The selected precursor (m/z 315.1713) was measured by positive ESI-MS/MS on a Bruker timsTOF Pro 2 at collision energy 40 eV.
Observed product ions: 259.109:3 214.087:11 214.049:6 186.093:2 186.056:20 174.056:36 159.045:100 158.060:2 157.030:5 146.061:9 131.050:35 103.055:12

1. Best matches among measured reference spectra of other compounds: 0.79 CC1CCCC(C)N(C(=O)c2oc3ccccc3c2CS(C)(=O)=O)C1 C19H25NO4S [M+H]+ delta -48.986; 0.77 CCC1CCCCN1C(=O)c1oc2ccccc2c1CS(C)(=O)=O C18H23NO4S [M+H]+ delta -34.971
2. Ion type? [M+H-CH3OH]+
3. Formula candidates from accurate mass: C11H28ClFN6O3 (+2.0 ppm), C19H26N2O4 (+2.8 ppm), C19H26F4O (-5.0 ppm), C9H25ClF2N10 (-5.2 ppm); 39 CHNOPSFCl formulas within 10 ppm
4. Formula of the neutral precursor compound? C19H26N2O4
5. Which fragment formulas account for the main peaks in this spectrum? 214.087 C13H12NO2+; 214.049 C12H8NO3+; 186.056 C11H8NO2+; 174.056 C10H8NO2+; 159.045 C10H7O2+; 157.030 C10H5O2+; 131.050 C9H7O+; 103.055 C8H7+
6. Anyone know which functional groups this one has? amide, methoxy, benzene ring, furan
7. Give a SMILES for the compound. CCN(CC(=O)NC(C)(C)C)C(=O)c1oc2ccccc2c1COC
